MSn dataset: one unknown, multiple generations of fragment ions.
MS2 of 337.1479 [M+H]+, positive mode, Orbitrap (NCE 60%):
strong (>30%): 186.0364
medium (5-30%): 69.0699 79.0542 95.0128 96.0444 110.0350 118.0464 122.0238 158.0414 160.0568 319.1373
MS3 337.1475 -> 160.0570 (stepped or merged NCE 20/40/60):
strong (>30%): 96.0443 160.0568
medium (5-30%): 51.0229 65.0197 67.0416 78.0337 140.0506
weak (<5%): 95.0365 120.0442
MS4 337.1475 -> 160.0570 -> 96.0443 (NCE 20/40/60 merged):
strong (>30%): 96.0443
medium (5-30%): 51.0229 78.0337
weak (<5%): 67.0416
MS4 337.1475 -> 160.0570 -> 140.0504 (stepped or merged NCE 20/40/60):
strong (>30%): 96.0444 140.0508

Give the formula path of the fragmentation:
C16H19F2N4O2+ -(C9H11N3O)-> C7H8F2NO+ -(C2H2F2)-> C5H6NO+
C16H19F2N4O2+ -(C9H11N3O)-> C7H8F2NO+ -(FH)-> C7H7FNO+
1. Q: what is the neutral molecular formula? C16H18F2N4O2
2. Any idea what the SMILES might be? O=C(Nc1cc(C2CCCC2)[nH]n1)c1ccc(OCC(F)F)nc1
3. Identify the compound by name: N-(5-cyclopentyl-1H-pyrazol-3-yl)-6-(2,2-difluoroethoxy)pyridine-3-carboxamide
